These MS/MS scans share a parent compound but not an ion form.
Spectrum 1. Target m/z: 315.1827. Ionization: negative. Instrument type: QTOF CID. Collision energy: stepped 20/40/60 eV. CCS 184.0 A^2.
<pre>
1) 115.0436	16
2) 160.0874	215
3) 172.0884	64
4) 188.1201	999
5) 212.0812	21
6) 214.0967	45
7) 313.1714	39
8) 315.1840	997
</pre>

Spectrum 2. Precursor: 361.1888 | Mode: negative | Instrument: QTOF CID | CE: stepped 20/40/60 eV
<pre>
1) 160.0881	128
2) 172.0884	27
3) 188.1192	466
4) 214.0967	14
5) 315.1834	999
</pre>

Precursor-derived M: 316.1900 from 315.1827 as [M-H]-; 316.1906 from 361.1888 as [M+HCOO]-.
Molecular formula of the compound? C17H24N4O2
Which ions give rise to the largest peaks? from the [M+HCOO]- precursor, 315.1834 C17H23N4O2-; 188.1192 C11H14N3-; 160.0881 C9H10N3-
Tentative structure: Cc1cc2nc(C)c(CCC(=O)NCC(O)C3CC3)c(C)n2n1
